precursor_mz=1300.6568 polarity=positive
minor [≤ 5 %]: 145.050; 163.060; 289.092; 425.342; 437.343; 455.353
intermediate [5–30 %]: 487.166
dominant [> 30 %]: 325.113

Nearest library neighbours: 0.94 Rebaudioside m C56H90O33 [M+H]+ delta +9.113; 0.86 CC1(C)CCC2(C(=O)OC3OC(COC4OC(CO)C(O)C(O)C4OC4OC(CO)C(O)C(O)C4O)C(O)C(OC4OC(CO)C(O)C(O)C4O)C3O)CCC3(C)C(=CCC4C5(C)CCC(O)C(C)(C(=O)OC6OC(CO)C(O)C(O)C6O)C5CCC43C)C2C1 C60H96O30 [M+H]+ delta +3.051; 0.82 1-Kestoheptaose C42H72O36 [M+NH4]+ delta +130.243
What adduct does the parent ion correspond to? [M+NH4]+
State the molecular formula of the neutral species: C60H98O29
SMILES: CC1(C)CC2C3=CCC4C5(C)CCC(OC6OC(CO)C(O)C(OC7OC(CO)C(O)C(OC8OC(CO)C(O)C(OC9OC(COC%10OC(CO)C(O)C(O)C%10O)C(O)C(O)C9O)C8O)C7O)C6O)C(C)(C)C5CCC4(C)C3(C)CCC2(C(=O)O)CC1O
Which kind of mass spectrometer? Orbitrap ID-X
Energy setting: 15% (normalized)
